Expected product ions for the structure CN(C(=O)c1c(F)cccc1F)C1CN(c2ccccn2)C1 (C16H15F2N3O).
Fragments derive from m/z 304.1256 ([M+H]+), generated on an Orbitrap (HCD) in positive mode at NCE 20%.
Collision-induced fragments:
+++ (30-100%): m/z 133.0754 304.1254
+ (0-5%): m/z 154.0457 210.0722 234.1024 254.1085 284.1193 286.1149
